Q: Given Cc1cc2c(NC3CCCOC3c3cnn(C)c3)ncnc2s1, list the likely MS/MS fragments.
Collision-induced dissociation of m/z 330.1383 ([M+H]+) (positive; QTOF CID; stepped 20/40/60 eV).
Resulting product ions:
strong (>30%): 165.1028 95.0607 330.1388 166.0440
medium (5-30%): 137.0716 109.0765 149.0173 248.0857
weak (<5%): 83.0604 123.0559 109.0402 82.0652
CCS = 178.9
